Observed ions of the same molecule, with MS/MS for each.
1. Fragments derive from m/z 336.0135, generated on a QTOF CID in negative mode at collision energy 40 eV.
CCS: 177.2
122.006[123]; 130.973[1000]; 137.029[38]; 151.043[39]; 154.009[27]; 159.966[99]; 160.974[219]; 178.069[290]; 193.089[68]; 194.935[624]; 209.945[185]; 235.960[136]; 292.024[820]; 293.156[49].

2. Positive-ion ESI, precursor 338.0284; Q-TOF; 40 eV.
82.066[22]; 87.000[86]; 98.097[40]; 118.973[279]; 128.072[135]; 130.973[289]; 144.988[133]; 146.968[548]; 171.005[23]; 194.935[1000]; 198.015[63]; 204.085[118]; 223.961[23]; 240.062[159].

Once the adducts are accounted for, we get 337.0208 from 336.0135 as [M-H]-, 337.0211 from 338.0284 as [M+H]+.
Formula	C12H16ClNO4S2
Fragments	from the [M-H]- precursor, 292.024 C11H15ClNO2S2-; 209.945 C5H5ClNO2S2-; 194.935 C5H4ClO2S2-; 160.974 C5H5O2S2-; 130.973 C5H4ClS-
Smiles	Cc1cc(S(=O)(=O)N2CC(C(=O)O)CCC2C)sc1Cl
